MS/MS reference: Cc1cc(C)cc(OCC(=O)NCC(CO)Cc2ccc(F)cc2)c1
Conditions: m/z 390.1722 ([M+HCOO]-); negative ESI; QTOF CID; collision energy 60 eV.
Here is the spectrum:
121.066 [91.8] C8H9O-; 120.082 [100.0] C8H10N-; 106.042 [3.1] C7H6O-; 75.011 [6.6]; 75.009 [3.8]
